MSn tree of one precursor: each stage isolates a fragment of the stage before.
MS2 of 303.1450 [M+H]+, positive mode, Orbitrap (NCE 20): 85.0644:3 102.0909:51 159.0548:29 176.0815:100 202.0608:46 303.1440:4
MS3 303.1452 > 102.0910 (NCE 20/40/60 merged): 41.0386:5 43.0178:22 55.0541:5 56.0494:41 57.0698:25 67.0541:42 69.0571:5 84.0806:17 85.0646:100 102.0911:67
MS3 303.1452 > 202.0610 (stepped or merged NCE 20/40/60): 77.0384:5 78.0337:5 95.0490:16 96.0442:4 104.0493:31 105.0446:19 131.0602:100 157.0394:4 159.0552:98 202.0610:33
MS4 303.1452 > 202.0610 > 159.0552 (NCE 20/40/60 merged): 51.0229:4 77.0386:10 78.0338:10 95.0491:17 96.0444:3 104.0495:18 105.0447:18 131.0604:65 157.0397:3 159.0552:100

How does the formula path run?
C15H19N4O3+ -(C10H7N3O2)-> C5H12NO+
C15H19N4O3+ -(C5H11NO)-> C10H8N3O2+ -(CHNO)-> C9H7N2O+
- Neutral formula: C15H18N4O3
- Structure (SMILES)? O=C(NCc1nccnc1-c1ccoc1)NCC1CCCO1
